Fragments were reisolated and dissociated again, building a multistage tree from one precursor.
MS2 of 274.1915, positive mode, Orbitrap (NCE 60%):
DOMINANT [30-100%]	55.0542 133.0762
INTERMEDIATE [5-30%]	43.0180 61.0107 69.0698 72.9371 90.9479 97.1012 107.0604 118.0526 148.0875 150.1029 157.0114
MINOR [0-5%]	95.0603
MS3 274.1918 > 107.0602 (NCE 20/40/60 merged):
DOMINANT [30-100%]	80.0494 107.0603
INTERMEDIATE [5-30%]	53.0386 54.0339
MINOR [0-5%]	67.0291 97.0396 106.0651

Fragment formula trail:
C16H24N3O+ -(C10H17NO)-> C6H7N2+
In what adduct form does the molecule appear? [M+H]+. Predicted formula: C16H23N3O. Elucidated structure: CC1(C)CCC(C(=O)NC2(c3ncccn3)CCC2)C1.
